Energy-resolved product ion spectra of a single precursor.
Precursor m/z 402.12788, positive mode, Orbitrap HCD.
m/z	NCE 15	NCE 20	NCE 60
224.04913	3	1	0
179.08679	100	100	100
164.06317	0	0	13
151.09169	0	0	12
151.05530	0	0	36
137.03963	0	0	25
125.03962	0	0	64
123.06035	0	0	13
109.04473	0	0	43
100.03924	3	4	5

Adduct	[M+H]+
Fragments	179.08679 C11H12FO+; 164.06317 C10H9FO+; 151.09169 C10H12F+; 151.05530 C9H8FO+; 137.03963 C8H6FO+; 125.03962 C7H6FO+; 123.06035 C8H8F+; 109.04473 C7H6F+
Formula	C20H20FN3O3S
Smiles	CC1(C)CC(NC(=O)CCc2nc(-c3cccs3)no2)c2ccc(F)cc2O1
